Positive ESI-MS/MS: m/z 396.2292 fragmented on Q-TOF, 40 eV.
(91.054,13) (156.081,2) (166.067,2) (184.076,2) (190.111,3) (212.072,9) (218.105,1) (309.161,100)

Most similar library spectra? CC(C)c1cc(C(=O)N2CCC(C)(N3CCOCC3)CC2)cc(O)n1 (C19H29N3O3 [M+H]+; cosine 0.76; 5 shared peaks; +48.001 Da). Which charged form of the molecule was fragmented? [M+H]+. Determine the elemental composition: C23H29N3O3. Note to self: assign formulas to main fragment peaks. 309.161 C19H21N2O2+, 212.072 C13H10NO2+, 91.054 C7H7+. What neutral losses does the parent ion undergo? C4H9NO (morpholine) to 309.161. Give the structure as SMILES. O=C(c1ccnc(OCc2ccccc2)c1)N1CCCCC1CN1CCOCC1.
